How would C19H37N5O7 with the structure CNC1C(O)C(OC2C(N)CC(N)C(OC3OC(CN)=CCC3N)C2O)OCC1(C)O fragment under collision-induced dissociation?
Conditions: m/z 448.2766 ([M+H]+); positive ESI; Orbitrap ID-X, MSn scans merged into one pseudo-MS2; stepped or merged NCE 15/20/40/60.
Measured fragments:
80.0493 | 23
82.0649 | 28
100.0754 | 29
109.0758 | 43
112.0755 | 40
160.0967 | 70
163.1076 | 26
173.0921 | 26
254.1498 | 100
271.1766 | 87
289.1874 | 18
313.1871 | 27
322.1973 | 62
413.2392 | 33
430.2654 | 33
448.2757 | 22
